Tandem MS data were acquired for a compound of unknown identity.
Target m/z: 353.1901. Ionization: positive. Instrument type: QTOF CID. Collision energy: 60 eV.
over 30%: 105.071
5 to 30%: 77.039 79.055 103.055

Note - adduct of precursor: [M+H]+. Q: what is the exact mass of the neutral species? 352.1821. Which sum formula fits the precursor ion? C18H29N2O3S+. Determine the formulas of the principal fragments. 105.071 C8H9+; 103.055 C8H7+; 79.055 C6H7+; 77.039 C6H5+. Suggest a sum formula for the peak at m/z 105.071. C8H9+. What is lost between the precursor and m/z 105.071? C10H20N2O3S. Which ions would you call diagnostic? 77.039 = phenyl. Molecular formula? C18H28N2O3S. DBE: 6. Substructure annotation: tertiary amine, sulfonamide, benzene ring, piperidine. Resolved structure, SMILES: Cc1ccccc1CN1CCC(NS(=O)(=O)CC2CCCO2)CC1.
